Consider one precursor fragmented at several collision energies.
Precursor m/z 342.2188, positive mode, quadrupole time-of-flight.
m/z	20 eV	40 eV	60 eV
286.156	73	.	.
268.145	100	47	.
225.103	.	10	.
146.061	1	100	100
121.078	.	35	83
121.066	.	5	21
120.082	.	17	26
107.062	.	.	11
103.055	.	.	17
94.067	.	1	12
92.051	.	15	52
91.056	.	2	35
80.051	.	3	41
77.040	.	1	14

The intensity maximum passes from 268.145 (C16H18N3O+) at low energy to 146.061 (C9H8NO+) at high energy.
{"adduct": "[M+H]+", "fragments": "286.156 C16H20N3O2+; 268.145 C16H18N3O+; 146.061 C9H8NO+; 121.078 C7H9N2+; 121.066 C8H9O+; 120.082 C8H10N+; 107.062 C6H7N2+; 103.055 C8H7+", "formula": "C20H27N3O2", "smiles": "CN(Cc1ccncc1)C(=O)NCc1cccc(COC(C)(C)C)c1", "name": "1-({3-[(tert-butoxy)methyl]phenyl}methyl)-3-methyl-3-[(pyridin-4-yl)methyl]urea"}
